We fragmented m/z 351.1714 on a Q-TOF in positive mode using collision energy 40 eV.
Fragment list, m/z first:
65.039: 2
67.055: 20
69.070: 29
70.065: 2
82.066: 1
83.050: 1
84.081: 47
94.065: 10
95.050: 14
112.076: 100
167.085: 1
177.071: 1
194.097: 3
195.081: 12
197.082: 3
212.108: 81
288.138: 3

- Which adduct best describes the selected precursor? [M+H]+
- What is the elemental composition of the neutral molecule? C21H22N2O3
- Deduced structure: O=C1CCCCC(C(=O)Nc2cccc(-c3ccc4c(c3)CCO4)c2)N1
- Can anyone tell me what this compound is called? N-[3-(2,3-dihydro-1-benzofuran-5-yl)phenyl]-7-oxoazepane-2-carboxamide
